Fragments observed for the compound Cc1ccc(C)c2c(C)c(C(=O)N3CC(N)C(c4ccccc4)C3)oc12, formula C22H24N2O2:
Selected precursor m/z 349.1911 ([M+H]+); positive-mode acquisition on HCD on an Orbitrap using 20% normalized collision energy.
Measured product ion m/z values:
187.075 ... 100 "C12H11O2+"; 349.191 ... 45 "C22H25N2O2+"; 189.102 ... 21 "C11H13N2O+"; 146.096 ... 8 "C10H12N+"; 91.054 ... 6 "C7H7+"; 332.165 ... 5 "C22H22NO2+"; 129.070 ... 3 "C10H9+"; 85.039 ... 3 "C3H5N2O+"
